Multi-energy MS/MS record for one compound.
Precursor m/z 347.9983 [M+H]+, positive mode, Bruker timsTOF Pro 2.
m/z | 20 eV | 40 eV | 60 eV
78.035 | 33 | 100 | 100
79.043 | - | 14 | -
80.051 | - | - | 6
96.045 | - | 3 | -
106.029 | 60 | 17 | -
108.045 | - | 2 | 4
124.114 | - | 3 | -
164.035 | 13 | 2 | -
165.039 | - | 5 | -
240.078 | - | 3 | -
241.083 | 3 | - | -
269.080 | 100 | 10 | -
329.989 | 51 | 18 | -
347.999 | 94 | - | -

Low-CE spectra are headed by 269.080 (C14H11N3O3+); high-CE spectra are headed by 78.035 (C5H4N+).
FORMULA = C14H10BrN3O3
NAME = N-(6-bromo-3-oxo-3,4-dihydro-2H-1,4-benzoxazin-7-yl)pyridine-2-carboxamide
SMILES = O=C1COc2cc(NC(=O)c3ccccn3)c(Br)cc2N1
